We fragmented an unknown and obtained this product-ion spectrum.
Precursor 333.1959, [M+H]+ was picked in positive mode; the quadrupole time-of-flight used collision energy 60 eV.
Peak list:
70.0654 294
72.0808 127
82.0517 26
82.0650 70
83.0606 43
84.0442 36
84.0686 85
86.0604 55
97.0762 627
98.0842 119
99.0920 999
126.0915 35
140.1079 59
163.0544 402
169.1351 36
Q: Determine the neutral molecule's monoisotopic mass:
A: 332.1882
Q: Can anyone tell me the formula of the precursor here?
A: C14H29N4O3S+
Q: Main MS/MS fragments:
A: 99.0920 C5H11N2+, 98.0842 C5H10N2+, 97.0762 C5H9N2+, 72.0808 C4H10N+, 70.0654 C4H8N+
Q: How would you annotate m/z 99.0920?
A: C5H11N2+
Q: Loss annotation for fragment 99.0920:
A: C9H18N2O3S
Q: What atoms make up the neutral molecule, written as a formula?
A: C14H28N4O3S
Q: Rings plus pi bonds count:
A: 3
Q: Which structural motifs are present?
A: tertiary amine; sulfonamide; piperidine; piperazine; morpholine
Q: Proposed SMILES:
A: CN1CCN(S(=O)(=O)N2CCC(N3CCOCC3)CC2)CC1
